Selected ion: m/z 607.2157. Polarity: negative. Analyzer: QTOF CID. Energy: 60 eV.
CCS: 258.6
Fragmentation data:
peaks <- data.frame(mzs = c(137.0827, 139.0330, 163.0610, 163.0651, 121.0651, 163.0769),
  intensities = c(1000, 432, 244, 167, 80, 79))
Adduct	[2M-H]-
Formula	C13H16N6OS
Smiles	O=C(NCc1nc(C2CC2)n[nH]1)Nc1nc2c(s1)CCC2
